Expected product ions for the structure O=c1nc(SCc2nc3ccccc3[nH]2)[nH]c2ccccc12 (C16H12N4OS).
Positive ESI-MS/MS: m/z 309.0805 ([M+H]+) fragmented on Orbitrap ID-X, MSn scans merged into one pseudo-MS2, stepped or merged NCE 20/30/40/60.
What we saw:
ms2:
  51.023: 38
  53.039: 3
  77.038: 32  # C6H5+
  91.041: 2
  95.049: 21
  104.049: 57
  105.045: 7
  131.060: 100  # C8H7N2+
  276.101: 3
  309.080: 6  # C16H13N4OS+
